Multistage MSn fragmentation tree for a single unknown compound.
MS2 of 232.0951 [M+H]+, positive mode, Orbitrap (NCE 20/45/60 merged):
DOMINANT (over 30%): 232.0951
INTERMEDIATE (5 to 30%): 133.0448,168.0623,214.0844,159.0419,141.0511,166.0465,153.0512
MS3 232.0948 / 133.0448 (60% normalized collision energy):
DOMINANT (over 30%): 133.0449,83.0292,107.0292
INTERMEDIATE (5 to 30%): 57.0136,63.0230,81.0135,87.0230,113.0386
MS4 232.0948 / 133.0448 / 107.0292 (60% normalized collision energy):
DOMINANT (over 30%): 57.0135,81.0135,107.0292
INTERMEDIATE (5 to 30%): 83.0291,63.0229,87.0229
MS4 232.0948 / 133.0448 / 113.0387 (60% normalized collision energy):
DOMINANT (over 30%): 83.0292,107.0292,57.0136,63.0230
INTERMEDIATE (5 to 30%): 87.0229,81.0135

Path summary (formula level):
C11H13F3NO+, minus C2H7F2NO gives C9H6F+, minus C2H2 gives C7H4F+
C11H13F3NO+, minus C2H7F2NO gives C9H6F+, minus FH gives C9H5+
- Give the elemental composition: C11H12F3NO
- How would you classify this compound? Oxazinanes / Morpholines
- Canonical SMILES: FC(F)(F)c1cccc(C2CNCCO2)c1
- State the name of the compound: Flumexadol
